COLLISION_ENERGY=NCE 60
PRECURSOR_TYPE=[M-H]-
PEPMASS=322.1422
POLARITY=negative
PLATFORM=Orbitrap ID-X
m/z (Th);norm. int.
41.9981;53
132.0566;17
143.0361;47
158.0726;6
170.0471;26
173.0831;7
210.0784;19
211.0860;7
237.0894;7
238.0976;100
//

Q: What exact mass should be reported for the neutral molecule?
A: 323.1495
Q: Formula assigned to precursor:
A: C16H16N7O-
Q: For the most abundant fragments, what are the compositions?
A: 237.0894 C12H9N6-; 210.0784 C11H8N5-; 143.0361 C7H3N4-; 132.0566 C7H6N3-; 41.9981 CNO-
Q: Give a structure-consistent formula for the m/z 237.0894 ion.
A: C12H9N6-
Q: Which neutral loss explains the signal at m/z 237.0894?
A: C4H7NO
Q: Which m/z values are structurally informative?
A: 41.9981 = cyanate
Q: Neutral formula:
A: C16H17N7O
Q: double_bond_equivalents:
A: 12
Q: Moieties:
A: lactam, aniline nitrogen, pyrazole
Q: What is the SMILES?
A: c1cnc(Nc2cnn(C3CCNC3=O)c2)c2cc(C3CC3)nn12
